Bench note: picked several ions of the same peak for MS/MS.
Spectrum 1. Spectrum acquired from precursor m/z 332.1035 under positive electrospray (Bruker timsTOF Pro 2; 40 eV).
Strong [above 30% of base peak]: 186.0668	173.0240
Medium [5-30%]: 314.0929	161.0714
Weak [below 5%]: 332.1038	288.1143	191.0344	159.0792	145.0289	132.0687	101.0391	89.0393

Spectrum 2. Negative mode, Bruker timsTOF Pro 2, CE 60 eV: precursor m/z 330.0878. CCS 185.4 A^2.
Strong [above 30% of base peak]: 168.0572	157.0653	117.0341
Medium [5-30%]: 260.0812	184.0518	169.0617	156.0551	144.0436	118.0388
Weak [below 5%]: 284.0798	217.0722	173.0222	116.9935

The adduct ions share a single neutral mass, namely 331.0962 from 332.1035 as [M+H]+, 331.0951 from 330.0878 as [M-H]-.
FORMULA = C19H13N3O3
FRAGMENTS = from the [M-H]- precursor, 184.0518 C10H6N3O-, 168.0572 C10H6N3-, 156.0551 C9H6N3-, 144.0436 C9H6NO-, 117.0341 C8H5O-
SMILES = O=C(Nc1ccc(-c2ncc[nH]2)cc1)c1cc2ccccc2oc1=O
